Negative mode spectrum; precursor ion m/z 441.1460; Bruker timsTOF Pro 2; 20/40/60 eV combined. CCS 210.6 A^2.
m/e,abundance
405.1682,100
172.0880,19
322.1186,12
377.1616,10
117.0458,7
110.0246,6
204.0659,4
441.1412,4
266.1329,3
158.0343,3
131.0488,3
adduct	[M+Cl]-
formula	C21H22N6O3
smiles	O=C(Nc1cccc(-c2nnnn2C2CC2)c1)C1CCN(C(=O)c2ccco2)CC1
